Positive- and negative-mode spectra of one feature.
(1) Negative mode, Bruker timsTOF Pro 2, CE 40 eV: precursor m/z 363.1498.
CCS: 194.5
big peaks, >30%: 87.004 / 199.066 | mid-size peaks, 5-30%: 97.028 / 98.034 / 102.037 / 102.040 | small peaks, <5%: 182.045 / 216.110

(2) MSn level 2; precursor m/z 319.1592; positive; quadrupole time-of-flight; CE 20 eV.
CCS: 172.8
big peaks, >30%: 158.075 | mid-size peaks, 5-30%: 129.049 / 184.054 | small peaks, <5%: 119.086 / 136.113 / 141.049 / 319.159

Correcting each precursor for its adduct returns 318.1516 from 363.1498 as [M+HCOO]-, 318.1519 from 319.1592 as [M+H]+.
formula	C16H22N4OS
fragments	from the [M+H]+ precursor, 184.054 C7H10N3OS+, 158.075 C6H12N3S+, 129.049 C5H9N2S+, 119.086 C9H11+
smiles	Cc1ccccc1CCNC(=O)NCc1nnc(C(C)C)s1
